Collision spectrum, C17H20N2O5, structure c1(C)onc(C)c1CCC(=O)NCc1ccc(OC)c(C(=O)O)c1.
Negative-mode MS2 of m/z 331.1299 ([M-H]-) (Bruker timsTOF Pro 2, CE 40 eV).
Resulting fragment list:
# >30%
120.045
# 5-30%
167.084, 162.057, 148.076, 124.076, 118.067, 108.052, 106.066, 96.046, 83.049
# <5%
198.054
CCS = 188.1
